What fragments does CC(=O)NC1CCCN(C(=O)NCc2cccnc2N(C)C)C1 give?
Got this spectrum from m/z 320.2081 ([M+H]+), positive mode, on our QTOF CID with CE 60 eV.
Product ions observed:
mz	relative abundance	assignment
84.082	115	C5H10N+
92.050	1000	C6H6N+
94.066	61	C6H8N+
108.081	60	C7H10N+
119.061	49	C7H7N2+
123.092	72	C7H11N2+
127.087	46	C6H11N2O+
135.092	812	C8H11N2+
